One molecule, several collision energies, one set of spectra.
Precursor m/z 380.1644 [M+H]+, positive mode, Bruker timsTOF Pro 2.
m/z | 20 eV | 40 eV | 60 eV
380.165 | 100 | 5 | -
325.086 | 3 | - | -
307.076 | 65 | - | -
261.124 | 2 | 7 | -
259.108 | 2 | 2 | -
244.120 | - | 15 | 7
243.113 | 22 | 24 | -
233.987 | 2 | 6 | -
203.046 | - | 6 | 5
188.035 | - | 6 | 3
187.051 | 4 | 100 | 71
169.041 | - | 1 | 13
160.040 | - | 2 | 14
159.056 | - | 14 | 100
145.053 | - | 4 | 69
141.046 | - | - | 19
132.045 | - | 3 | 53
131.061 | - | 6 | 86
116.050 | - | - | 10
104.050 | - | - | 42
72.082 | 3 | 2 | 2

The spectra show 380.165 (C18H26N3O4S+) as the strongest signal at low energy, with 159.056 (C9H7N2O+) taking its place at high energy.
Which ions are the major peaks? 307.076 C14H15N2O4S+, 244.120 C14H16N2O2+, 243.113 C14H15N2O2+, 187.051 C10H7N2O2+, 169.041 C10H5N2O+, 159.056 C9H7N2O+, 145.053 C9H7NO+, 141.046 C9H5N2+. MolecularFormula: C18H25N3O4S. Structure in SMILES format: c12cc(S(=O)(=O)N(CC)CC)ccc1nc(O)cc2C(=O)NCC(C)C. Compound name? 6-(diethylsulfamoyl)-2-hydroxy-N-(2-methylpropyl)quinoline-4-carboxamide.
